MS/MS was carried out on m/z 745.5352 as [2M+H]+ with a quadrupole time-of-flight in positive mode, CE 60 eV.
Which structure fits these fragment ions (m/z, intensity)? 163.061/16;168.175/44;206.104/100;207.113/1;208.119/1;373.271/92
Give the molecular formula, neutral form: C20H32N6O. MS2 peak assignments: 373.271 C20H33N6O+, 206.104 C9H12N5O+, 168.175 C11H22N+, 163.061 C7H7N4O+. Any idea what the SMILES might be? C12(CCCCC1)CN(C(=O)Nc1cnc(N3CCNCC3)nc1)C2C(C)C. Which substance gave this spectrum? N-[2-(piperazin-1-yl)pyrimidin-5-yl]-1-(propan-2-yl)-2-azaspiro[3.5]nonane-2-carboxamide.
